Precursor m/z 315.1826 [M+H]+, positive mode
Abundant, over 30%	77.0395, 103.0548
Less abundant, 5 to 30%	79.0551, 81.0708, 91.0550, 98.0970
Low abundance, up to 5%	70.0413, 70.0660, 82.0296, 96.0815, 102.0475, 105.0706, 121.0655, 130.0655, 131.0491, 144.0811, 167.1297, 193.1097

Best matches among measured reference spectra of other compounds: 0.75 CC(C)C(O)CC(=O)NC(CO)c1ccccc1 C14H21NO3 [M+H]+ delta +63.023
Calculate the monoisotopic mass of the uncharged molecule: 314.1743
Identify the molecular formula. C17H22N4O2
Fragment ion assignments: 103.0548 C8H7+; 98.0970 C6H12N+; 77.0395 C6H5+
Telltale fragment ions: 91.0550 = benzyl/tropylium; 77.0395 = phenyl
Functional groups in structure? amide; alcohol; benzene ring; piperidine
Q: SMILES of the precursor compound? O=C(C(O)Cc1ccccc1)N1CCCC(Cn2cncn2)C1
Instrument: Bruker timsTOF Pro 2
Which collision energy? 60 eV
CCS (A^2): 169.6
